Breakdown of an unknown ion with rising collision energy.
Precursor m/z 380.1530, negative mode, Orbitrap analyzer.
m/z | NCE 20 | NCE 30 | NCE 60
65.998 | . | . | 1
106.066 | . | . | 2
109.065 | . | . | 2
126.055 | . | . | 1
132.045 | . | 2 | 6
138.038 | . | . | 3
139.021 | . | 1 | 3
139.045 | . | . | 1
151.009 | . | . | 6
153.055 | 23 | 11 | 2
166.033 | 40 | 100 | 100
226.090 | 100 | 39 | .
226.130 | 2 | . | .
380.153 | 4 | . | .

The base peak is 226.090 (C11H16NO2S-) when the collision energy is low and 166.033 (C8H8NOS-) when it is high.
PRECURSOR_TYPE: [M-H]-
Fragment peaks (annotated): 226.090 C11H16NO2S-; 166.033 C8H8NOS-; 153.055 C8H9O3-
Proposed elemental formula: C19H27NO5S
Give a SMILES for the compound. CCc1c(C)sc(NC(=O)C2CCCCC2C(=O)O)c1C(=O)OC(C)C
